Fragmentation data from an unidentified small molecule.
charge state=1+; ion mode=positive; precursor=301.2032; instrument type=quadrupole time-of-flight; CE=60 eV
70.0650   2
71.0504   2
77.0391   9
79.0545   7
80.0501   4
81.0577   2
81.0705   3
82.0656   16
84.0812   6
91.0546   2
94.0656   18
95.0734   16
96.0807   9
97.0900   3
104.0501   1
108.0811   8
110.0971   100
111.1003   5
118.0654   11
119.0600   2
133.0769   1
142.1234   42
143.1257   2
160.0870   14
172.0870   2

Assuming [M+H]+, what neutral mass results? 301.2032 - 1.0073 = 300.1959 Da.
11 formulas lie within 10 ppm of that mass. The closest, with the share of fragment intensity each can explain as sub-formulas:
C14H25FN4O2 -0.8 ppm, 86%
C15H29N2O2P -2.5 ppm, 86%
C17H24N4O +3.0 ppm, 98%
C10H21FN10 +8.2 ppm, 91%
C14H28N4OS -8.2 ppm, 86%
Flag: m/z 71.0504 has no C10H21FN10-derived formula; C17H24N4O gives C4H7O+.
Note: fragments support C17H24N4O best. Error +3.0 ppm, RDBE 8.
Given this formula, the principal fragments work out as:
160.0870 C9H10N3+, loss of C8H15NO
142.1234 C8H16NO+, loss of C9H9N3
110.0971 C7H12N+, loss of C10H13N3O
108.0811 C7H10N+, loss of C10H15N3O
96.0807 C6H10N+, loss of C11H15N3O
95.0734 C6H9N+, loss of C11H16N3O
94.0656 C6H8N+, loss of C11H17N3O
82.0656 C5H8N+, loss of C12H17N3O
77.0391 C6H5+, loss of C11H20N4O; phenyl
Pretty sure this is COCC1CCCN(Cc2nnc(-c3ccccc3)n2C)C1 - formula checks out as C17H24N4O.
